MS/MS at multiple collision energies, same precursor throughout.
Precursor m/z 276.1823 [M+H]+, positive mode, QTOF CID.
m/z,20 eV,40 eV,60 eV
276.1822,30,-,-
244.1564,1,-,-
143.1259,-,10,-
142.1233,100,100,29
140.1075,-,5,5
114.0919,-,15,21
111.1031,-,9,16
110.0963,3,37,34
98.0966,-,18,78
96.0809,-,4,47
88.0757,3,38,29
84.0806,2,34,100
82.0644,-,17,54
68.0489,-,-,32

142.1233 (C8H16NO+) dominates at low energy and 84.0806 (C5H10N+) at high energy.
Fragments	142.1233 C8H16NO+; 114.0919 C6H12NO+; 111.1031 C7H13N+; 110.0963 C7H12N+; 98.0966 C6H12N+; 96.0809 C6H10N+; 88.0757 C4H10NO+; 84.0806 C5H10N+
Formula	C14H21N5O
Smiles	COCCN1CCC(Nc2ccc(C#N)c(N)n2)CC1
Name	2-amino-6-{[1-(2-methoxyethyl)piperidin-4-yl]amino}pyridine-3-carbonitrile
